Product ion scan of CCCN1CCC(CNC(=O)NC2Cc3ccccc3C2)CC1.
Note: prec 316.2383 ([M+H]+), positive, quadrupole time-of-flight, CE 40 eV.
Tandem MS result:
98.0971:154;
117.0707:121;
138.1284:27;
140.1442:999;
141.1032:63;
183.1498:928
Collision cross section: 182.1
